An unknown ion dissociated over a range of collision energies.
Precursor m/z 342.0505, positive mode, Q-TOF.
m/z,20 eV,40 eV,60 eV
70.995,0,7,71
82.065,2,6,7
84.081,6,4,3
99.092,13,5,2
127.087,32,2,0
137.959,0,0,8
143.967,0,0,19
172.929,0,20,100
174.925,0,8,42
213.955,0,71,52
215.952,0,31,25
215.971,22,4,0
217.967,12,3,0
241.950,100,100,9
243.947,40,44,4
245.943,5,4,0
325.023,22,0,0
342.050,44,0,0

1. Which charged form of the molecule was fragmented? [M+H]+
2. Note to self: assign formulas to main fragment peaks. 325.023 C14H14ClN2OS2+; 241.950 C9H5ClNOS2+; 215.971 C8H7ClNS2+; 213.955 C8H5ClNS2+; 127.087 C6H11N2O+; 99.092 C5H11N2+
3. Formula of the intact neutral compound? C14H16ClN3OS2
4. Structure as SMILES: Cc1nc(-c2ccc(Cl)s2)sc1C(=O)N1CCCC(N)C1
